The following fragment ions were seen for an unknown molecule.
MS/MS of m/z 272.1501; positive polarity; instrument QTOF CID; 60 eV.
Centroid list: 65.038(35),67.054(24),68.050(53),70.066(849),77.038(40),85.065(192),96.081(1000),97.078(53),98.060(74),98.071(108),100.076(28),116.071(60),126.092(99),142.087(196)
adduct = [M+H]+
formula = C13H21NO5
smiles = CC(OCC1CCCO1)C(=O)N1CCCC1C(=O)O
name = (2R)-1-{2-[(oxolan-2-yl)methoxy]propanoyl}pyrrolidine-2-carboxylic acid
